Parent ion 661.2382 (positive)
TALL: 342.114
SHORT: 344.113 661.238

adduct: [2M+Na]+
neutral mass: 319.1242
formula: C17H21NO3S
fragments: 342.114 C17H21NNaO3S+
instrument: Bruker timsTOF Pro 2
collision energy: 20 eV
ccs: 261.8
